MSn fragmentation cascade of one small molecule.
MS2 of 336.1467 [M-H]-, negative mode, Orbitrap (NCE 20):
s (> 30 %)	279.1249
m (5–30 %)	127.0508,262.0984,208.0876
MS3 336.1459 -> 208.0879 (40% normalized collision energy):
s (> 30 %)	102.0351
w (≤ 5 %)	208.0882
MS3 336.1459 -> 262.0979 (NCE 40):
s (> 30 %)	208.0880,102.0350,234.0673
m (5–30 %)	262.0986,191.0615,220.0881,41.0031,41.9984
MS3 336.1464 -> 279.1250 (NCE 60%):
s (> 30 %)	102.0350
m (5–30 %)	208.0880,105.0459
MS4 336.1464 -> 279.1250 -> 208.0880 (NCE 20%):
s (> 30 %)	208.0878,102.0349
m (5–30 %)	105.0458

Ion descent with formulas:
C18H18N5O2- -(C5H8N2O2)-> C13H10N3-
C18H18N5O2- -(C2H6N2O)-> C16H12N3O-
C18H18N5O2- -(C2H3NO)-> C16H15N4O- -(C3H5NO)-> C13H10N3-
Predicted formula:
C18H19N5O2
What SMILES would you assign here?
c1(-n2ncc3ccccc32)ccc(NC(=O)CCNC(=O)NC)cc1
Chemical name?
N-[4-(1H-indazol-1-yl)phenyl]-3-[(methylcarbamoyl)amino]propanamide
